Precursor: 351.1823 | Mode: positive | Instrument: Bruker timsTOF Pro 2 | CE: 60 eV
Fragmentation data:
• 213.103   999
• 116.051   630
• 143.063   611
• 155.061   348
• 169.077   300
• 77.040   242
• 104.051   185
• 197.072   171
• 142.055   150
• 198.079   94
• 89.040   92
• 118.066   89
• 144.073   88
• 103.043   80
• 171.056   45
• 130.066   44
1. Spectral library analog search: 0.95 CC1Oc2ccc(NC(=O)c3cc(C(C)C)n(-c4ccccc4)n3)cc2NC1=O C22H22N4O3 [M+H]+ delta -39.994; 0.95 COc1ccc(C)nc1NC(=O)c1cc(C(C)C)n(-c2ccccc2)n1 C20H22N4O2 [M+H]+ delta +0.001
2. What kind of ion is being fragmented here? [M+H]+
3. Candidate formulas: C20H22N4O2 (+2.1 ppm), C10H20F2N10O2 (+3.3 ppm), C15H28FN2O4P (-5.9 ppm); 47 CHNOPSFCl formulas within 10 ppm
4. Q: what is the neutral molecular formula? C20H22N4O2
5. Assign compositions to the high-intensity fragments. 213.103 C13H13N2O+, 155.061 C10H7N2+, 143.063 C9H7N2+
6. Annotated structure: c1ccccc1-n1nc(C(=O)N(C)c2ccc(OC)nc2)cc1C(C)C
